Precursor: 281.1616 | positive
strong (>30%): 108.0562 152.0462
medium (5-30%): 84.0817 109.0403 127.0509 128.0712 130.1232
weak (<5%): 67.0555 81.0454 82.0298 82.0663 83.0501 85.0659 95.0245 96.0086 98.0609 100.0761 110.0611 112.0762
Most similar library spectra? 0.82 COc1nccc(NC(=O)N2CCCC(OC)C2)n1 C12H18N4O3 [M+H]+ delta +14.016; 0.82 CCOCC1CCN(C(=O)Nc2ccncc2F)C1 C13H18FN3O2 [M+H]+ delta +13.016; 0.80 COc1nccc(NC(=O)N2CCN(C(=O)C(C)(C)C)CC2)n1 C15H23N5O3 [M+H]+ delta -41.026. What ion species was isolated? [M+H]+. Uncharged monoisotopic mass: 280.1535. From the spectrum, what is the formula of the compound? C13H20N4O3. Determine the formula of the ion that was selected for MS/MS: C13H21N4O3+. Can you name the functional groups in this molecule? methoxy; urea; pyrrolidine; pyrimidine. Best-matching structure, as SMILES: CCOCC1CCN(C(=O)Nc2ccnc(OC)n2)C1. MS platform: Bruker timsTOF Pro 2. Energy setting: 40 eV. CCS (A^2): 169.6.
